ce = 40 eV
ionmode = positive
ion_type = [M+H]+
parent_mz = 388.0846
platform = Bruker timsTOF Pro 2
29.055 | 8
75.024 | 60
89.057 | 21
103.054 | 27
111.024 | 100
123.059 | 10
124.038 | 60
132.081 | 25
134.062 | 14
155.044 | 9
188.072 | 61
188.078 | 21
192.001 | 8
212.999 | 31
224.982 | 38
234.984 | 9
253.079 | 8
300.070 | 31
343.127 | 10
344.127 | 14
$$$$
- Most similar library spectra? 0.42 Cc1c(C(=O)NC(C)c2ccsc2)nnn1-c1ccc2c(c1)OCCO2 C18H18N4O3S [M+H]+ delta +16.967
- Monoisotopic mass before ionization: 387.0752
- Which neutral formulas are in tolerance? C19H17NO6S (-0.9 ppm), C17H16F3NO4S (+5.5 ppm), C20H13ClF3N3 (+6.0 ppm), C11H19Cl2F4N3O3 (+8.7 ppm); 163 CHNOPSFCl formulas within 10 ppm
- Formula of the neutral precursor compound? C17H16F3NO4S
- Key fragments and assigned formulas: 132.081 C9H10N+
- Functional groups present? sulfonamide; benzene ring; morpholine; trifluoromethyl
- Canonical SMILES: c1ccc(C2COCCN2S(=O)(=O)c2ccccc2OC(F)(F)F)cc1
